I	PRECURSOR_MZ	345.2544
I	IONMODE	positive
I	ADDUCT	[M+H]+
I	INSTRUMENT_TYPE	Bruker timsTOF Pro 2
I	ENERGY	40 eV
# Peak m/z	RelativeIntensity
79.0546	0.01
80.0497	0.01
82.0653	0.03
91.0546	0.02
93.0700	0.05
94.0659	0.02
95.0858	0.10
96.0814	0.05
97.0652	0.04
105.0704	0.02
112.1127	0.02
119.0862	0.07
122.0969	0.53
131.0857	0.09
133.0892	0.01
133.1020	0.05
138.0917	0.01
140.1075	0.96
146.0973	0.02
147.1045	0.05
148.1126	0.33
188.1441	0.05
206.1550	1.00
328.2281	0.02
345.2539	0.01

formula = C21H32N2O2
smiles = Cc1ccc(C)c(C2CN(C(=O)CCC3CCNCC3)C(C)CO2)c1
